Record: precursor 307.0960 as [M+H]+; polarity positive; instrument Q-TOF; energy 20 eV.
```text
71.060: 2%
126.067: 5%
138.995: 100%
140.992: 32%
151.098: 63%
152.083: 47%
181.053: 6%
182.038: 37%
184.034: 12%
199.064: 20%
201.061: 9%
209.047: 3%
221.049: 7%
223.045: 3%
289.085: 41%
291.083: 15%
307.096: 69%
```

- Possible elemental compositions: C14H15ClN4O2 (+1.2 ppm), C8H19FN2O7S (-3.2 ppm), C12H14N6O2S (-3.8 ppm), C7H17F3N6S2 (-6.9 ppm); 66 CHNOPSFCl formulas within 10 ppm
- What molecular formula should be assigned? C14H15ClN4O2
- Note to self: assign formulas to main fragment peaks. 152.083 C7H10N3O+, 151.098 C7H11N4+, 138.995 C7H4ClO+
- Suggested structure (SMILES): C(=O)(NCCNC(=O)Cn1cccn1)c1ccccc1Cl
